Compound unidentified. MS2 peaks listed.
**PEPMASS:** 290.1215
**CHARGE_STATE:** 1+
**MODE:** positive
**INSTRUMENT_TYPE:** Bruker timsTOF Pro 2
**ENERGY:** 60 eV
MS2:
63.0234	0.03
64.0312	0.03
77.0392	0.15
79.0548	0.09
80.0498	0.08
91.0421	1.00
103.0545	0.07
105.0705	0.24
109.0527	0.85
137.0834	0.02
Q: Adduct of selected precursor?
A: [M+H]+
Q: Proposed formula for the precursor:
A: C16H20NO2S+
Q: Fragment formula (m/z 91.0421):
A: C6H5N+
Q: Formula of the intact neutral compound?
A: C16H19NO2S
Q: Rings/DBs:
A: 8
Q: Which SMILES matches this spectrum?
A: CCOc1cccc(CS(=O)Cc2ccccc2C)n1
